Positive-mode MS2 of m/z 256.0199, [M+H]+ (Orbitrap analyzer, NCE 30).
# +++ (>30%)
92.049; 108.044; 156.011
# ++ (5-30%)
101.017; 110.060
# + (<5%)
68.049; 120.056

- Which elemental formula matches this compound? C9H9N3O2S2
- Substance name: sulfathiazole
- Please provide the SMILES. Nc1ccc(S(=O)(=O)Nc2nccs2)cc1
